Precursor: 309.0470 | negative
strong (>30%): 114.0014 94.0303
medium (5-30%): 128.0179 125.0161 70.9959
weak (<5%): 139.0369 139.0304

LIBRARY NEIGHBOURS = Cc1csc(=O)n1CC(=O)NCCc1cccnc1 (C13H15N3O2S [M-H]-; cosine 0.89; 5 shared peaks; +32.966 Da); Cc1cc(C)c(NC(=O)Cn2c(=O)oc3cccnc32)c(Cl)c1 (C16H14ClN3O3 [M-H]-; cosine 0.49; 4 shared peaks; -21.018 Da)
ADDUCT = [M-H]-
FORMULA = C14H15ClN2O2S
SMILES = Cc1csc(=O)n1CC(=O)NCCc1cccc(Cl)c1
INSTRUMENT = Bruker timsTOF Pro 2
COLLISION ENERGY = 40 eV
CCS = 167.9
